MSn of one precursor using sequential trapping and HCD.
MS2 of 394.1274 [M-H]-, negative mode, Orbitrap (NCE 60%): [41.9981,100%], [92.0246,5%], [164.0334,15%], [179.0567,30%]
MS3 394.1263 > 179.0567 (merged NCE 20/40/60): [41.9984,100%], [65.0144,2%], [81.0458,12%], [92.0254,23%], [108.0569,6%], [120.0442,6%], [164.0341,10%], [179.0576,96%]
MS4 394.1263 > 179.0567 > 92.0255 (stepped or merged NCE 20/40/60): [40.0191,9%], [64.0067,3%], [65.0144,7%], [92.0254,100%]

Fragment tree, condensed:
C18H16N7O4- -(C11H9N3O2)-> C7H7N4O2- -(C3H5NO2)-> C4H2N3-
MolecularFormula: C18H17N7O4
Structure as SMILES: Cn1ccnc1C1(CNC(=O)c2ccc(-n3cc[nH]c3=O)cc2)NC(=O)NC1=O
